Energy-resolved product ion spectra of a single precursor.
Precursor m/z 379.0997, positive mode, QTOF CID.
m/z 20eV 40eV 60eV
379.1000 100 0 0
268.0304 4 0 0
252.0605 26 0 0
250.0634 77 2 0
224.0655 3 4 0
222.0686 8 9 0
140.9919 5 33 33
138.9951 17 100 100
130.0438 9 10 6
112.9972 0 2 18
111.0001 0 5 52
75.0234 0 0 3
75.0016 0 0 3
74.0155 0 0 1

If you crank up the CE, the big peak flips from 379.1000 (C17H20ClN4O2S+) to 138.9951 (C7H4ClO+).
So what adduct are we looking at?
[M+H]+
MS2 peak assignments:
250.0634 C13H13ClNO2+, 138.9951 C7H4ClO+, 130.0438 C4H8N3S+, 111.0001 C6H4Cl+
Predicted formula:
C17H19ClN4O2S
Identify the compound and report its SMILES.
CCc1nnc(NC(=O)C2CCCN(C(=O)c3ccc(Cl)cc3)C2)s1
